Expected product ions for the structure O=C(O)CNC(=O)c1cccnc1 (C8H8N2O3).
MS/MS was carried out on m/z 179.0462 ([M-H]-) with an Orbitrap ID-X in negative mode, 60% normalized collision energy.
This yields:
- dominant, above 30% of base peak: 41.998 / 51.024 / 78.034 / 108.045 / 133.040
